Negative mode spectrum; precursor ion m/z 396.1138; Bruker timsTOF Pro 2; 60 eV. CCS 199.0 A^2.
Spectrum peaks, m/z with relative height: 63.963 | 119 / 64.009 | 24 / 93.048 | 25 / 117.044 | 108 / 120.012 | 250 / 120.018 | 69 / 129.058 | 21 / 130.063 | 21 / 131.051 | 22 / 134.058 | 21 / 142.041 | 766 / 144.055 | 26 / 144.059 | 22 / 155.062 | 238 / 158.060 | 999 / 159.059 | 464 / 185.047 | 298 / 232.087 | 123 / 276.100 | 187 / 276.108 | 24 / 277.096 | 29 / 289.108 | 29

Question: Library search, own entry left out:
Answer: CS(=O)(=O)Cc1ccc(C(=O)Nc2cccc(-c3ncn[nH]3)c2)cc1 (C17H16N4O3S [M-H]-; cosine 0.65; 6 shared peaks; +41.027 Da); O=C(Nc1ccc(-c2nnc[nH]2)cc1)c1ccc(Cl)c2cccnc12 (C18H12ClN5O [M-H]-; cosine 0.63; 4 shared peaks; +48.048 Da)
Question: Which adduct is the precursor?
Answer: [M-H]-
Question: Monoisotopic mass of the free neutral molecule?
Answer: 397.1209
Question: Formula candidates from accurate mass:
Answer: C19H19N5O3S (+0.5 ppm), C13H24ClF4N3O2S (-0.8 ppm), C15H25ClFN3O4S (-6.9 ppm); 153 CHNOPSFCl formulas within 10 ppm
Question: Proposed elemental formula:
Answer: C19H19N5O3S
Question: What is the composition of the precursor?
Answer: C19H18N5O3S-
Question: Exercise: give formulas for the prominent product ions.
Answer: 185.047 C9H5N4O-, 142.041 C8H4N3-, 120.012 C3H6NO2S-, 63.963 O2S-
Question: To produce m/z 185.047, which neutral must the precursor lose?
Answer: C10H13NO2S
Question: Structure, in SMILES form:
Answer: Cc1ccc(S(=O)(=O)NC2CC2)cc1C(=O)Nc1ccn(-c2ccncc2)n1
